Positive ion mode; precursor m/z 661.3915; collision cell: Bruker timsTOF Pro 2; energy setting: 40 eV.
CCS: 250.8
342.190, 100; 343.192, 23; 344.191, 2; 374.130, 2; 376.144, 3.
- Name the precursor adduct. [2M+Na]+
- Write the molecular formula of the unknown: C16H25N5O2
